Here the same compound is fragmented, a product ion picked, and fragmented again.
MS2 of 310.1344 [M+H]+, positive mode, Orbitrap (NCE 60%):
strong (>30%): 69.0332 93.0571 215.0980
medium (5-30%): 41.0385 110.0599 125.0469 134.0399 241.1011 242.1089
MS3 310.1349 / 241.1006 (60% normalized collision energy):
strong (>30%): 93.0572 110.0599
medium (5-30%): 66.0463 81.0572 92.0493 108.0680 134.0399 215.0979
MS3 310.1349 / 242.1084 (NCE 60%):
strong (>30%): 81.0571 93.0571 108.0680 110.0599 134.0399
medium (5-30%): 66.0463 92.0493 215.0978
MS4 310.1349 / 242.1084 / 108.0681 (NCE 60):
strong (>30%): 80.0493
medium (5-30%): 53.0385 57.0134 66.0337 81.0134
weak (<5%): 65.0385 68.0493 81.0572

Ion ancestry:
C18H17FN3O+, minus C4H5O gives C14H12FN3+
C18H17FN3O+, minus C4H4O gives C14H13FN3+
Give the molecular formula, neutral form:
C18H16FN3O
Chemical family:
Azoles / Imidazoles
Structure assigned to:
N-[2-(4-fluorophenyl)-7-methylimidazo[1,2-a]pyridin-3-yl]cyclopropanecarboxamide
Tentative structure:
Cc1ccn2c(NC(=O)C3CC3)c(-c3ccc(F)cc3)nc2c1
